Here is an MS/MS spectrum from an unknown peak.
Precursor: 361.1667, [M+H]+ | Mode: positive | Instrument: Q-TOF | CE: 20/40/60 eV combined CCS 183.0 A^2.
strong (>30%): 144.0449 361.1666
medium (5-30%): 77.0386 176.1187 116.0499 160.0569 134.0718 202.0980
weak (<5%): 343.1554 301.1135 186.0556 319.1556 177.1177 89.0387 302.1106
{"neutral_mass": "360.1586", "precursor_ion": "C21H21N4O2+", "fragments": "343.1554 C21H19N4O+; 202.0980 C11H12N3O+; 186.0556 C11H8NO2+; 176.1187 C10H14N3+; 144.0449 C9H6NO+; 134.0718 C7H8N3+; 116.0499 C8H6N+; 77.0386 C6H5+", "diagnostic_ions": "77.0386 = phenyl", "formula": "C21H20N4O2", "rdbe": "14", "smiles": "CCCn1c(NC(=O)c2c(-c3ccccc3)noc2C)nc2ccccc21"}
